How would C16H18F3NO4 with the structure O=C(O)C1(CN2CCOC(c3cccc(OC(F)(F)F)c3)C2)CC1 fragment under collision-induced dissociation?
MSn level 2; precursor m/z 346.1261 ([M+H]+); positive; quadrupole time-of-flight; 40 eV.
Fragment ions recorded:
(81.0342 184);(99.0449 211);(103.0550 97);(127.0547 110);(175.0369 245);(189.0525 118);(201.0491 121);(204.0634 121);(216.0634 392);(230.0794 712);(248.0900 729);(260.0897 1000)
